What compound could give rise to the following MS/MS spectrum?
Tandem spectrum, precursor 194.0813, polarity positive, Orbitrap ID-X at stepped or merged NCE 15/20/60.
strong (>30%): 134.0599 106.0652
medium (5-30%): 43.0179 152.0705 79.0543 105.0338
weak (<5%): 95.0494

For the [M+H]+ case the neutral comes to 194.0813 - 1.0073 = 193.0740 Da.
Tolerance 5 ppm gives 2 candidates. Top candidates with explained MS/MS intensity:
C10H11NO3 +0.7 ppm, 100%
C8H13F2NS +1.8 ppm, 5%
The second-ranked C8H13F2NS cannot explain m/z 134.0599, whereas C10H11NO3 assigns it as C8H8NO+.
Most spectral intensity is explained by C10H11NO3; it sits at +0.7 ppm with RDBE 6.
My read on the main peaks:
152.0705 C8H10NO2+, loss of ketene (C2H2O)
134.0599 C8H8NO+, loss of acetic acid (C2H4O2)
106.0652 C7H8N+, loss of C3H4O3
105.0338 C7H5O+, loss of C3H7NO2
79.0543 C6H7+, loss of C4H5NO3
43.0179 C2H3O+, loss of C8H9NO2
Fragment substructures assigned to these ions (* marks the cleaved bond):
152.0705 *Nc1ccccc1CC(=O)O
134.0599 *c1ccccc1NC(C)=O
106.0652 *Cc1ccccc1N*
79.0543 *c1ccccc1*
Answer: 2-(2-acetamidophenyl)acetic acid; C10H11NO3; CC(=O)Nc1ccccc1CC(=O)O
